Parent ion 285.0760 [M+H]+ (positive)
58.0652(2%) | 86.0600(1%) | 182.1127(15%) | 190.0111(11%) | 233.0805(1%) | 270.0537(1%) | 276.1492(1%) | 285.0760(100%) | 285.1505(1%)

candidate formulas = C8H14ClFN4O4 (-0.1 ppm), C16H12O5 (+0.9 ppm), C8H16N2O7S (+3.2 ppm), C9H15ClF2N4S (+4.7 ppm); 21 CHNOPSFCl formulas within 5 ppm
formula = C16H12O5
instrument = Orbitrap ID-X
collision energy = 20% (normalized)
